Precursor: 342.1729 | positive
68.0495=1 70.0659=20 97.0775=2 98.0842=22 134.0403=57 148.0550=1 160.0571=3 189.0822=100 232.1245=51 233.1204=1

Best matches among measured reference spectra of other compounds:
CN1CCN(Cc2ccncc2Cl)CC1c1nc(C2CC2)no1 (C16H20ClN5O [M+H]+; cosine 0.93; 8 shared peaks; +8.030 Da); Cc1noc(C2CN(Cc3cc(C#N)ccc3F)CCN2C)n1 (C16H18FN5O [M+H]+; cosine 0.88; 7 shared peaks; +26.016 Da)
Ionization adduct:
[M+H]+
If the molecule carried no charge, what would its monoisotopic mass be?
341.1652
Which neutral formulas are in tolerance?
C18H20FN5O (+1.3 ppm), C15H26F3NO2S (+5.8 ppm), C11H25FN5O4P (+8.2 ppm), C13H27NO9 (-8.7 ppm); 37 CHNOPSFCl formulas within 10 ppm
Which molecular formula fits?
C18H20FN5O
Top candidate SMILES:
CN1CCN(Cc2ccc(C#N)c(F)c2)CC1c1nc(C2CC2)no1
MS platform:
Bruker timsTOF Pro 2
Energy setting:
40 eV
CCS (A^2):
181.9
